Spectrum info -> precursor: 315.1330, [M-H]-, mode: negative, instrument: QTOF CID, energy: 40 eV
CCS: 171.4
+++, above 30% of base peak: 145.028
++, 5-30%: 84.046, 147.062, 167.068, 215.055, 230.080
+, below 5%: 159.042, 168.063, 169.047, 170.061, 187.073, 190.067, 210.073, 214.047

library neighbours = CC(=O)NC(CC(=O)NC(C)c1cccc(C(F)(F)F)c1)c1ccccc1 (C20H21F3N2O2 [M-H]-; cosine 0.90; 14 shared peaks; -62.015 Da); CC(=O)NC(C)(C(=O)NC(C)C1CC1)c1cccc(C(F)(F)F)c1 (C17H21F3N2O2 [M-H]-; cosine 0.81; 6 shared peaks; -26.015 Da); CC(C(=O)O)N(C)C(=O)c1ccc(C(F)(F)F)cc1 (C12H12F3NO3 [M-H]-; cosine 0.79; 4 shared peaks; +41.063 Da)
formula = C15H19F3N2O2
rdbe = 6
smiles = CCCNC(=O)C(C)(NC(C)=O)c1cccc(C(F)(F)F)c1
